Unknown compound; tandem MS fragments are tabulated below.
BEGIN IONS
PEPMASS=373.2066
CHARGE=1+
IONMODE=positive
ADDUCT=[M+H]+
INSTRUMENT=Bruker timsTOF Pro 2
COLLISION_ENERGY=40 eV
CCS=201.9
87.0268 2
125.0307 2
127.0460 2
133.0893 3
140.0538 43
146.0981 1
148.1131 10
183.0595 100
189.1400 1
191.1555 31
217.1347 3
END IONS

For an [M+H]+ ion, the uncharged species has mass 373.2066 - 1.0073 = 372.1993 Da.
Elemental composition C20H28N4OS (+2.5 ppm, RDBE 9), picked from 58 formulas within 10 ppm.
Can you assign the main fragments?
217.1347 C13H17N2O+, loss of C7H12N2S
191.1555 C12H19N2+, loss of C8H10N2OS
183.0595 C8H11N2OS+, loss of C12H18N2
148.1131 C10H14N+, loss of C10H15N3OS
140.0538 C7H10NS+, loss of C13H19N3O
Substructures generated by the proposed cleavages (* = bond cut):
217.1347 *C(=O)N1CCN(c2cccc(C)c2C)CC1
191.1555 *N1CCN(c2cccc(C)c2C)CC1
183.0595 *C(=O)NCCc1ncc(CC)s1
140.0538 *CCc1ncc(CC)s1
Note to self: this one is C1CN(c2cccc(C)c2C)CCN1C(=O)NCCc1ncc(CC)s1, C20H28N4OS.
